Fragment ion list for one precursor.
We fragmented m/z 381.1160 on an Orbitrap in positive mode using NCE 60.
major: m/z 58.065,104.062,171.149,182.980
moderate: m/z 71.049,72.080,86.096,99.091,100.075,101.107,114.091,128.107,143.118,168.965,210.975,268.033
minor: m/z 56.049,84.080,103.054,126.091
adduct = [M+H]+
formula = C18H25BrN2O2
smiles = C1CN(C(=O)CCc2ccccc2Br)CCCN1C1CCOC1
